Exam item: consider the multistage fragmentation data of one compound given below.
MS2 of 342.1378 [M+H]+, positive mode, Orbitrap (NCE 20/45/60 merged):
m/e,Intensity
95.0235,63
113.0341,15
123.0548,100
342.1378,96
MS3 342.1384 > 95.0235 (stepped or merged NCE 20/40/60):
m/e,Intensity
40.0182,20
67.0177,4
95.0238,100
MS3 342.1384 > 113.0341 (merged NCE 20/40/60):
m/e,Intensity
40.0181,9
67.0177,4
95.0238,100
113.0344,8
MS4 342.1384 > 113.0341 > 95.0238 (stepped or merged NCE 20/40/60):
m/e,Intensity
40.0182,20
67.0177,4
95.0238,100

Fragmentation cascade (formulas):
C17H20N5OS+ -(C13H17N3S)-> C4H3N2O+
Question: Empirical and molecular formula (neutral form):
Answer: C17H19N5OS
Question: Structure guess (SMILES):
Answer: CCn1nccc1C(=O)N1CCN(c2nc3ccccc3s2)CC1
